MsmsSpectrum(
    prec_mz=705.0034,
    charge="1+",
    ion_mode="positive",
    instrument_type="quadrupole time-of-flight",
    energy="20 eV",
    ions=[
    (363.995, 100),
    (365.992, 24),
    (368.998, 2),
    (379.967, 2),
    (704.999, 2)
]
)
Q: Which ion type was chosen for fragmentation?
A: [2M+Na]+
Q: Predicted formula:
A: C13H12ClN3O2S2
